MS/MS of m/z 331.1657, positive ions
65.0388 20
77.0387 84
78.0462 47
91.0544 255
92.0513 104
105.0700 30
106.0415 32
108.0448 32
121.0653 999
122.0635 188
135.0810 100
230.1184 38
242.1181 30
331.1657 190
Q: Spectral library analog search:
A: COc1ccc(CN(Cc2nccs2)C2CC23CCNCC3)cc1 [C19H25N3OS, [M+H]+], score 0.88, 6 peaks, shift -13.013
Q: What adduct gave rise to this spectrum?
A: [M+H]+
Q: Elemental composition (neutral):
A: C18H22N2O4
Q: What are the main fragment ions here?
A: 135.0810 C9H11O+, 121.0653 C8H9O+, 108.0448 C6H6NO+, 106.0415 C7H6O+, 92.0513 C6H6N+, 91.0544 C7H7+, 78.0462 C6H6+, 77.0387 C6H5+
Q: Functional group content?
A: amide; methoxy; benzene ring; pyridine
Q: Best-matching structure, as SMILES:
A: COc1cccc(COC(C)C(=O)NCc2cccnc2OC)c1
Q: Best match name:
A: 2-[(3-methoxyphenyl)methoxy]-N-[(2-methoxypyridin-3-yl)methyl]propanamide
Q: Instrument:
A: Bruker timsTOF Pro 2
Q: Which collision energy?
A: stepped 20/40/60 eV
Q: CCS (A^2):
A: 171.5
